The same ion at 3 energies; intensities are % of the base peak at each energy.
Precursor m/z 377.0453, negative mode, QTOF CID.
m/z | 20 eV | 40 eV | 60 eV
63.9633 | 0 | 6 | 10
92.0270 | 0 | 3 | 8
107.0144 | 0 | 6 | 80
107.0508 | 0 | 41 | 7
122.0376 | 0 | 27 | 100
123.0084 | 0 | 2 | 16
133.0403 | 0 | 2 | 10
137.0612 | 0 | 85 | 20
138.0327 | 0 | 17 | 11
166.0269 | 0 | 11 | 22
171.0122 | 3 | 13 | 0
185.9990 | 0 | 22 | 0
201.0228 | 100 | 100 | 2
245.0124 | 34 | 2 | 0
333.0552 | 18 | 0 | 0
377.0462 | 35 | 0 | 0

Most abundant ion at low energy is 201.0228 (C8H9O4S-); at high energy it is 122.0376 (C7H6O2-).
Adduct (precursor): [M-H]-
Which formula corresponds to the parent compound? C16H14N2O7S
Candidate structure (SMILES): COc1cc(S(=O)(=O)Nc2cc(C#N)ccc2O)cc(C(=O)O)c1OC
